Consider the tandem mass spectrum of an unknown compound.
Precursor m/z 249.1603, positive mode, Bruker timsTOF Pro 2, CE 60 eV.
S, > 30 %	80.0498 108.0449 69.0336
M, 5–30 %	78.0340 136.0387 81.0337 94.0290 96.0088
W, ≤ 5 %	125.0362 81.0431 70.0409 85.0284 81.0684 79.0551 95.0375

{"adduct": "[M+H]+", "precursor_ion": "C14H21N2O2+", "formula": "C14H20N2O2", "groups": "amide", "smiles": "CC(NC(=O)c1ncoc1C1CC1)C1CCCC1"}
